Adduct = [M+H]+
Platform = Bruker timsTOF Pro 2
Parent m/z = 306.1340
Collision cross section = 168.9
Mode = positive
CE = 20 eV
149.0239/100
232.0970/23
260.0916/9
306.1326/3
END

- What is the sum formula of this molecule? C16H19NO5
- Name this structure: ethyl 1-(1,3-dioxaindane-5-amido)cyclopentane-1-carboxylate
- Any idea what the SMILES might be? O=C(NC1(C(=O)OCC)CCCC1)c1ccc2c(c1)OCO2
